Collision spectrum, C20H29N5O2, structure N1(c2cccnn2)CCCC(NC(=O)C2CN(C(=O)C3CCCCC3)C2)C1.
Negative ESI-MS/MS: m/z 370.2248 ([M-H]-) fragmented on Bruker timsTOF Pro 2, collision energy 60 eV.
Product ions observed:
83.050 : 5
94.041 : 100
95.051 : 4
99.056 : 17
106.066 : 12
108.055 : 8
109.065 : 4
126.092 : 77
139.112 : 27
159.065 : 5
166.124 : 97
213.111 : 4
